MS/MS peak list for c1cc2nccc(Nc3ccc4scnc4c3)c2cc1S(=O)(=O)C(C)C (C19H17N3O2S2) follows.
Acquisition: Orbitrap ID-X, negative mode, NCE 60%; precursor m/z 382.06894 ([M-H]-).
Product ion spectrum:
mz,intensity
57.97514,394
228.02434,77
242.07135,52
274.04330,999
275.05109,720
276.05853,79
278.03818,82
279.04575,64
